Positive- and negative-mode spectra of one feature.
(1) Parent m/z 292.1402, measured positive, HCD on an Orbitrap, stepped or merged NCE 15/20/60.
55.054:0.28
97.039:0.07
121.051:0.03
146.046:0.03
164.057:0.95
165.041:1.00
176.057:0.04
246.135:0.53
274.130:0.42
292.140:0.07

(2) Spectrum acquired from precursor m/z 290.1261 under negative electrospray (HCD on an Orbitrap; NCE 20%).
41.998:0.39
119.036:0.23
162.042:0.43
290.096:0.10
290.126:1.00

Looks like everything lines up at 291.1329 from 292.1402 as [M+H]+, 291.1334 from 290.1261 as [M-H]- neutral.
Formula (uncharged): C13H17N5O3
Peak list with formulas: from the [M-H]- precursor, 162.042 C6H4N5O-; 119.036 C5H3N4-; 41.998 CNO-
Inferred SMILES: CCC(CC)(CNC(=O)c1nc2ncccn2n1)C(=O)O
